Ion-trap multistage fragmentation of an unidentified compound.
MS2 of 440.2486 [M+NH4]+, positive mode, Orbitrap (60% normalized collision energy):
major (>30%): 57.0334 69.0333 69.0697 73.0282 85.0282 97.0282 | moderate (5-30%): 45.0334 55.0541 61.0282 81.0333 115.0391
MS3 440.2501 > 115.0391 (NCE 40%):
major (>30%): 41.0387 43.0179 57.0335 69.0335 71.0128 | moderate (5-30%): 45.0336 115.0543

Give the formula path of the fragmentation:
C19H38NO10+ -(C14H31NO7)-> C5H7O3+
Question: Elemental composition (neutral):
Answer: C19H34O10
Question: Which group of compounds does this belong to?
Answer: Fatty acyl glycosides
Question: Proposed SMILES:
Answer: C1(O)COC(OCC2OC(OC(C=C)CCCCC)C(O)C(O)C2O)C(O)C1O
Question: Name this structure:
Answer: 1-Octen-3-yl primeveroside
Question: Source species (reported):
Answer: Sedum sarmentosum, Trifolium subterraneum and 3 more
